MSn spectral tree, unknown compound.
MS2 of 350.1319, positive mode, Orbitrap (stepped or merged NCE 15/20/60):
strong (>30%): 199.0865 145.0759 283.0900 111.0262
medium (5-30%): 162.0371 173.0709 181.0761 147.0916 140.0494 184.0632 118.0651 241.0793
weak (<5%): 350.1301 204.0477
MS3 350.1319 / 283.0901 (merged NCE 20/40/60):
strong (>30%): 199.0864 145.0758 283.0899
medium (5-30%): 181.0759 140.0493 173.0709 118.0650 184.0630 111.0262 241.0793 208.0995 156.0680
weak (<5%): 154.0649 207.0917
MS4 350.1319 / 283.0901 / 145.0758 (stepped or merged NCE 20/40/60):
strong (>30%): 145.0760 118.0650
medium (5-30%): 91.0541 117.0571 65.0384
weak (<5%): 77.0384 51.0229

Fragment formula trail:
C20H20N3OS+, minus C4H5N gives C16H15N2OS+, minus C7H6OS gives C9H9N2+
Give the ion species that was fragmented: [M+H]+. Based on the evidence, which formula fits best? C20H19N3OS. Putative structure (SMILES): c1cc(NC(=O)CC(c2ccsc2)n2cccc2)cc2ccn(C)c12. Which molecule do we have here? N-(1-methyl-1H-indol-5-yl)-3-(1H-pyrrol-1-yl)-3-(thiophen-3-yl)propanamide.
